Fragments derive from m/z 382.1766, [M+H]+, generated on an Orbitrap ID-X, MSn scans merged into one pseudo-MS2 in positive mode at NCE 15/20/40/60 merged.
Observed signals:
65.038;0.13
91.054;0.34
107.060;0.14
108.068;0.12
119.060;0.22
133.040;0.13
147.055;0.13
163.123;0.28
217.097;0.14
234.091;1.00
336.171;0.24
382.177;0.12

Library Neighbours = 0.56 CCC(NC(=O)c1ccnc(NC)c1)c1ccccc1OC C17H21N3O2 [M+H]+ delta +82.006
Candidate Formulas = C14H29ClN5O3P (-0.9 ppm), C21H23N3O4 (+1.2 ppm), C15H29Cl2N5O2 (-1.3 ppm), C10H26ClF2N7O4 (-2.5 ppm), C16H32ClN3OS2 (+4.7 ppm); 39 CHNOPSFCl formulas within 5 ppm
Formula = C21H23N3O4
Fragments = 336.171 C20H22N3O2+; 163.123 C10H15N2+; 91.054 C7H7+
Neutral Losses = CH2O2 (formic acid (or H2O + CO)) to 336.171
Diagnostic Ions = 91.054 = benzyl/tropylium
Rdbe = 12
Smiles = CC(C)C1C(=O)Nc2ccccc2N1C(=O)NC(Cc1ccccc1)C(=O)O
